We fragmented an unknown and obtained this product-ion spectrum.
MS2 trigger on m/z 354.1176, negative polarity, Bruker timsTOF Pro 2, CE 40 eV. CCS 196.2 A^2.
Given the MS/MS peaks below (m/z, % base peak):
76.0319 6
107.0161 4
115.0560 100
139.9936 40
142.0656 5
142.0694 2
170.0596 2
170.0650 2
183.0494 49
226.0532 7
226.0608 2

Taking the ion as [M-H]-, the neutral mass is 354.1176 + 1.0073 = 355.1249 Da.
Formula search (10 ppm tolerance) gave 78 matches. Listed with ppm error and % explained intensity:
C17H22FNO4S -1.4 ppm, 100%
C20H21NO3S +1.9 ppm, 100%
C10H22FN7O2S2 -3.3 ppm, 100%
Tied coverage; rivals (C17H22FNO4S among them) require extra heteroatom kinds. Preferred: C20H21NO3S, +1.9 ppm, RDBE 11.
Key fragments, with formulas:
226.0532 C10H12NO3S-, loss of C10H8
183.0494 C9H11O2S-, loss of C11H9NO
139.9936 C6H4O2S-, loss of C14H16NO
115.0560 C9H7-, loss of C11H13NO3S
76.0319 C6H4-, loss of C14H16NO3S
Result: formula C20H21NO3S, SMILES CC(C)S(=O)(=O)c1ccc(C(=O)NC2C3Cc4ccccc4C32)cc1
